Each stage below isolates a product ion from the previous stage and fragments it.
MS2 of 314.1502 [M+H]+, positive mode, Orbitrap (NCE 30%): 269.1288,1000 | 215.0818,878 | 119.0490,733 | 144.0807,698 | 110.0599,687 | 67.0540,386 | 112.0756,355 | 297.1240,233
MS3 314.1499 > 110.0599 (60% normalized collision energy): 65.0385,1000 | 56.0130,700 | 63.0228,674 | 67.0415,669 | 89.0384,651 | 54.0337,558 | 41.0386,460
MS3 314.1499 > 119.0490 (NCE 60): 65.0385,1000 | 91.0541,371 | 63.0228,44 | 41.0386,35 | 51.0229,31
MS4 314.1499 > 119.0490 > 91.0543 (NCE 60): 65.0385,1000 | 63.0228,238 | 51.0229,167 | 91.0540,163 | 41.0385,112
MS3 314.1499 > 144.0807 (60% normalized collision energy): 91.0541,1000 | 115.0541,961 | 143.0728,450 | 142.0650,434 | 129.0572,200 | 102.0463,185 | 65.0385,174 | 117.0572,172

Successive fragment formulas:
C17H20N3O3+ -(C11H12N2O2)-> C6H8NO+
C17H20N3O3+ -(C7H10N2O3)-> C10H10N+
Predicted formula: C17H19N3O3
What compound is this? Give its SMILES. Cc1ccc(-c2cc(C(=O)N3CCC(C(N)=O)CC3)no2)cc1
